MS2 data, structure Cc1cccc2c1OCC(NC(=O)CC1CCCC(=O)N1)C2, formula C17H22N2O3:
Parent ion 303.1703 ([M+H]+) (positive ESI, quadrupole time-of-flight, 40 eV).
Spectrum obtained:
70.0652 = 0.08 <C4H8N+>
91.0542 = 0.05 <C7H7+>
98.0602 = 1.00 <C5H8NO+>
119.0857 = 0.31 <C9H11+>
121.0652 = 0.06 <C8H9O+>
147.0810 = 0.80 <C10H11O+>
164.1079 = 0.08 <C10H14NO+>
206.1183 = 0.04 <C12H16NO2+>
